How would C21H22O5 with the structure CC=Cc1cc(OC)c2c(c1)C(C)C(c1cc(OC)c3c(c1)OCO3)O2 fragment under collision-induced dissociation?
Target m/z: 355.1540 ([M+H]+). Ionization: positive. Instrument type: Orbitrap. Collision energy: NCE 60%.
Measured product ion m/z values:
79.054	43
91.054	52
105.070	45
107.049	48
115.054	42
117.070	29
121.065	41
128.062	100
133.065	81
143.085	66
145.065	67
165.055	74
173.060	38
176.047	38
187.075	32
188.083	41
